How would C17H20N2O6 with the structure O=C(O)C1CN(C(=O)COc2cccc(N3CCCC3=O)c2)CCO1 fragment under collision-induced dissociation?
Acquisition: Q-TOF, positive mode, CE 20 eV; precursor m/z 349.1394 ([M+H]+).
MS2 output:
<pre>
98.060 ... 33
144.065 ... 71
190.086 ... 83
218.082 ... 55
303.134 ... 846
349.140 ... 1000
</pre>
Collision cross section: 171.3
